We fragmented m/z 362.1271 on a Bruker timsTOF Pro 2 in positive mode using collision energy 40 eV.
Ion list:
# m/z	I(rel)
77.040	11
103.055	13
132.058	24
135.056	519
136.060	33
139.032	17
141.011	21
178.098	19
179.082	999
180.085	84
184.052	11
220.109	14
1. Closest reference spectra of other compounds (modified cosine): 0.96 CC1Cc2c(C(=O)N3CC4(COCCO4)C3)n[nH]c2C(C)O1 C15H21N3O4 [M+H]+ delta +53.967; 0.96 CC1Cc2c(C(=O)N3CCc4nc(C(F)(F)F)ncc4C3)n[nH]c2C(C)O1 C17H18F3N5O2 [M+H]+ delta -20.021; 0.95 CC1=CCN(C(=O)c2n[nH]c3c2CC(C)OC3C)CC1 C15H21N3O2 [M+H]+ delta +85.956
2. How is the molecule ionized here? [M+H]+
3. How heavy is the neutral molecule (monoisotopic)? 361.1193
4. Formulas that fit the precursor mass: C18H20ClN3O3 (+1.4 ppm), C10H17FN9O3P (+6.2 ppm), C13H26ClFNO5P (-6.3 ppm); 88 CHNOPSFCl formulas within 10 ppm
5. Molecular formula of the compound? C18H20ClN3O3
6. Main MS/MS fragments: 179.082 C9H11N2O2+; 135.056 C7H7N2O+
7. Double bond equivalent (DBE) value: 10
8. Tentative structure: CC1Cc2c(C(=O)N3CC(Oc4ccccc4Cl)C3)n[nH]c2C(C)O1
